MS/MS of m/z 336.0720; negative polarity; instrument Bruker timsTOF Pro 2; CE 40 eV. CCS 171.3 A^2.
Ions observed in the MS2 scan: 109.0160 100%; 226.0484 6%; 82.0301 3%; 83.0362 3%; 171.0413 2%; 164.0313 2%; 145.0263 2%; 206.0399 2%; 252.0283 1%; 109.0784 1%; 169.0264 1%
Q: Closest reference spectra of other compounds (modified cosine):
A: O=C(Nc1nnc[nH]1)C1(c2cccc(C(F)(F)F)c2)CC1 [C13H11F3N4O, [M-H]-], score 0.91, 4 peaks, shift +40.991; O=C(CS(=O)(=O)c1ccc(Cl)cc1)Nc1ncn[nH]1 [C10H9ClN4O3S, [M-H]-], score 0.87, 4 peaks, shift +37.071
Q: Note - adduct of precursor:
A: [M-H]-
Q: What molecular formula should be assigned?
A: C14H10F3N5O2
Q: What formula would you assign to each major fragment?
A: 226.0484 C11H7F3NO-, 109.0160 C3HN4O-, 82.0301 C4H4NO-
Q: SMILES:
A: n1nc[nH]c1NC(=O)c1c(-c2ccc(C(F)(F)F)cc2)noc1C
Q: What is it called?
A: 5-methyl-N-(4H-1,2,4-triazol-3-yl)-3-[4-(trifluoromethyl)phenyl]-1,2-oxazole-4-carboxamide
